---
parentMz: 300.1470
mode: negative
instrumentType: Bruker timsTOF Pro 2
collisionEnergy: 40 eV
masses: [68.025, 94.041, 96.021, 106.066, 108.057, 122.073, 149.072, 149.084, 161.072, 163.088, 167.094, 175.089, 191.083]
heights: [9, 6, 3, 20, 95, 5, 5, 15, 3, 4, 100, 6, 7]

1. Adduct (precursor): [M-H]-
2. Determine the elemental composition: C15H19N5O2
3. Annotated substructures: amide
4. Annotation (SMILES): c1c[nH]c(C(=O)NCC2CCC(c3ncn[nH]3)O2)c1C1CC1
